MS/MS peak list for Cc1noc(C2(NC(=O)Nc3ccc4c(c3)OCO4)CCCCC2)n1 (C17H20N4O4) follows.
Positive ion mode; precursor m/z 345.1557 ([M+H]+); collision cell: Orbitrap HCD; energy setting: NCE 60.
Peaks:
56.0492 24
80.0491 57 C5H6N+
81.0695 108 C6H9+
98.0960 999 C6H12N+
108.0440 48 C6H6NO+
138.0546 159 C7H8NO2+
165.1020 32 C9H13N2O+
